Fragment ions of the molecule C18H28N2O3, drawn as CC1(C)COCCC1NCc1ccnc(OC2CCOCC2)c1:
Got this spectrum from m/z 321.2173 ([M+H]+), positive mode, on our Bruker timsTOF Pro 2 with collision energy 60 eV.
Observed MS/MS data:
strong (over 30%):
80.0500,96.0448,108.0449,125.0715
medium (5 to 30%):
78.0344,83.0861,94.0656,95.0863
